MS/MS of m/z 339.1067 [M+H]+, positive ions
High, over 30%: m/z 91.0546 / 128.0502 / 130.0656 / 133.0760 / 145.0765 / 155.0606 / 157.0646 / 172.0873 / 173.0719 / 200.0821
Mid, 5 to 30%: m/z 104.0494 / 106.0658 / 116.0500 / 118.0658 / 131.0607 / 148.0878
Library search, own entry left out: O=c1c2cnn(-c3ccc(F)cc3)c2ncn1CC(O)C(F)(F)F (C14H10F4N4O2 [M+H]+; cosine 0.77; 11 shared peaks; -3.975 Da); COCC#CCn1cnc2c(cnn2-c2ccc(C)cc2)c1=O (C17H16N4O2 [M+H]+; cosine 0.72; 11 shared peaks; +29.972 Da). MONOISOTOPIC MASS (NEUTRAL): 338.0991. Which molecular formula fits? C15H13F3N4O2. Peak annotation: 91.0546 C7H7+. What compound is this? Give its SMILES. Cc1ccccc1-n1ncc2c(=O)n(CC(O)C(F)(F)F)cnc21. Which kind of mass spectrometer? Bruker timsTOF Pro 2. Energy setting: 60 eV. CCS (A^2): 173.7.
